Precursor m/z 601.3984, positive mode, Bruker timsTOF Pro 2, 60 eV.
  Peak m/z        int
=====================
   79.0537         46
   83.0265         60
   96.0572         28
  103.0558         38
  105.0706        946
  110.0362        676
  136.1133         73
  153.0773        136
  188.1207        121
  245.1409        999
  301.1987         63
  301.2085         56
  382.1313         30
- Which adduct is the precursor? [2M+H]+
- Candidate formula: C17H24N4O
- What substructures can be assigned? urea; benzene ring; pyrazole
- Report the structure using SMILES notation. c1(CN(C)C(=O)Nc2cnn(C(C)(C)C)c2)ccccc1C
